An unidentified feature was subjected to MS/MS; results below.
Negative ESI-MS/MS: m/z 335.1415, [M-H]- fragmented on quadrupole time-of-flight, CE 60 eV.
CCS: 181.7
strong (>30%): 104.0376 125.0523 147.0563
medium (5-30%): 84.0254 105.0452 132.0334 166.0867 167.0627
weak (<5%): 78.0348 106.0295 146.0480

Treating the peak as [M-H]- leaves a neutral of 335.1415 + 1.0073 = 336.1488 Da.
Of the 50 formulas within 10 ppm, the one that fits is C17H21FN2O4 (+0.7 ppm, RDBE 8).
Breaking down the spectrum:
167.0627 C8H8FN2O-, loss of C9H12O3
147.0563 C8H7N2O-, loss of C9H13FO3
132.0334 C7H4N2O-, loss of C10H16FO3
125.0523 C6H6FN2-, loss of C11H14O4
104.0376 C6H4N2-, loss of C11H16FO4
Fragment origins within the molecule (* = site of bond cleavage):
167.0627 *Nc1ccc(F)c(NC(C)=O)c1
147.0563 *Nc1ccc(*)c(NC(C)=O)c1
125.0523 *Nc1ccc(F)c(N*)c1
Record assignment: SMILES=C1CCCCC1(CC(=O)Nc1ccc(F)c(NC(C)=O)c1)C(=O)O; formula=C17H21FN2O4
